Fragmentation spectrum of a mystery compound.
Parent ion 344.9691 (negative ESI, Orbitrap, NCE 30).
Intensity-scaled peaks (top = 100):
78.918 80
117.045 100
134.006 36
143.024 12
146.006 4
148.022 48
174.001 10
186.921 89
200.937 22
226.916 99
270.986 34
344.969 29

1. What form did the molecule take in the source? [M-H]-
2. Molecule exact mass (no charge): 345.9775
3. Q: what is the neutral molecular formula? C15H11BrN2OS
4. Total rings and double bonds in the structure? 11
5. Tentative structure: N#Cc1ccc(NC(=O)CSc2ccc(Br)cc2)cc1
